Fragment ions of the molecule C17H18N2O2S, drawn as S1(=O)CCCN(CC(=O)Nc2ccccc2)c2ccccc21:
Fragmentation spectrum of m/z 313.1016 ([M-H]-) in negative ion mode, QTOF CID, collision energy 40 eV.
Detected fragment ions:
strong (>30%): 92.0508 [C6H6N-] 124.0231 [C6H6NS-] 134.0073 [C7H4NS-]
medium (5-30%): 123.0141 [C6H5NS-] 130.0655 [C9H8N-] 136.0222 [C7H6NS-] 136.0258 148.0197 148.0221 [C8H6NS-] 174.0350 176.0543 [C10H10NS-]
weak (<5%): 74.9914 [C2H3OS-] 100.0212 [C4H6NS-] 130.0706 131.0381 [C8H5NO-] 142.0647 [C10H8N-]
Ion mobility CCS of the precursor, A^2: 175.6
